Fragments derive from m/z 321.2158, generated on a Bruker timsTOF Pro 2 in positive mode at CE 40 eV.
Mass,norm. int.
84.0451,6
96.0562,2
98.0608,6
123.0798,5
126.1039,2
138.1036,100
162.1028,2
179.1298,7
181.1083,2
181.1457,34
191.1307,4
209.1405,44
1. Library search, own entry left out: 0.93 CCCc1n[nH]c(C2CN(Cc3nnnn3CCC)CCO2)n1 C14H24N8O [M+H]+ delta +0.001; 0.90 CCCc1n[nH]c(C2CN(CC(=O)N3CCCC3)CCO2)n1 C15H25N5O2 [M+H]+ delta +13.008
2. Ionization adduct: [M+H]+
3. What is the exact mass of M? 320.2073
4. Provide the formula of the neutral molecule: C14H24N8O
5. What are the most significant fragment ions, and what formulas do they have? 209.1405 C10H17N4O+, 181.1457 C9H17N4+, 179.1298 C9H15N4+, 138.1036 C7H12N3+, 84.0451 C4H6NO+
6. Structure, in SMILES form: CCCn1nnnc1CN1CCOC(c2nc(C(C)C)n[nH]2)C1
7. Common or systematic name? 2-[3-(propan-2-yl)-1H-1,2,4-triazol-5-yl]-4-[(1-propyl-1H-1,2,3,4-tetrazol-5-yl)methyl]morpholine
